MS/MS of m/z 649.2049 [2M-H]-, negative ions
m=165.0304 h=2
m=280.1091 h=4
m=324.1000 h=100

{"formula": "C17H15N3O4", "precursor_ion": "C34H29N6O8-", "fragments": "324.1000 C17H14N3O4-; 280.1091 C16H14N3O2-", "smiles": "CC(NC(=O)c1ccc(C(=O)O)nc1)c1ccc2c(c1)CC(=O)N2", "instrument": "Bruker timsTOF Pro 2", "collision_energy": "20 eV", "ccs": "256.2"}
